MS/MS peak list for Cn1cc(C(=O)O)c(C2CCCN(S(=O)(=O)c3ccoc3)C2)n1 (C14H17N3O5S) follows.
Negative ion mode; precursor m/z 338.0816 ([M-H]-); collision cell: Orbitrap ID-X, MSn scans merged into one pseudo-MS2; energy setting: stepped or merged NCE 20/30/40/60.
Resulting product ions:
63.9620 [33%]
64.9698 [21%]
67.0185 [34%]
77.9652 [24%]
145.9912 [28%]
147.0798 [27%]
294.0904 [100%]
338.0802 [54%]
